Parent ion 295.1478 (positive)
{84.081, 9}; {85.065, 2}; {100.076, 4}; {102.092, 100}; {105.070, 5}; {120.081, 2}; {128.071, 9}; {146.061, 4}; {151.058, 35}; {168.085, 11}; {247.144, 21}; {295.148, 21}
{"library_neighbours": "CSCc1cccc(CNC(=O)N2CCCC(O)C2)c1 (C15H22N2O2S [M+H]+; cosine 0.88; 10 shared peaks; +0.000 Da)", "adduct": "[M+H]+", "candidate_formulas": "C15H22N2O2S (+1.1 ppm), C23H18 (-1.1 ppm), C10H23ClN6S (+4.0 ppm), C12H20F6O (-4.5 ppm), C13H27O3PS (-4.5 ppm); 25 CHNOPSFCl formulas within 10 ppm", "formula": "C15H22N2O2S", "fragments": "247.144 C14H19N2O2+; 168.085 C9H14NS+; 151.058 C9H11S+; 146.061 C9H8NO+; 128.071 C6H10NO2+; 105.070 C8H9+; 102.092 C5H12NO+; 84.081 C5H10N+", "neutral_losses": "CH4S (methanethiol) to 247.144", "smiles": "C(NC(=O)N1CCCC1CO)c1cccc(CSC)c1", "instrument": "Bruker timsTOF Pro 2", "collision_energy": "20 eV", "ccs": "166.8"}
